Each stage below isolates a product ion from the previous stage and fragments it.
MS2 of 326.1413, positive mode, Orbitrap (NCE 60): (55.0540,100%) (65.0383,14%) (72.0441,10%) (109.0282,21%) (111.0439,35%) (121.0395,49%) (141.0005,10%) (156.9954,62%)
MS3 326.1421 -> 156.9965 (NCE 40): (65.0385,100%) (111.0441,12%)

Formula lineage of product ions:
C16H24NO4S+ -(C10H19NO)-> C6H5O3S+
Precursor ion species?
[M+H]+
What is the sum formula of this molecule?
C16H23NO4S
Structural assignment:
CC1CCC(N(C)C(=O)CS(=O)(=O)c2ccc(O)cc2)CC1
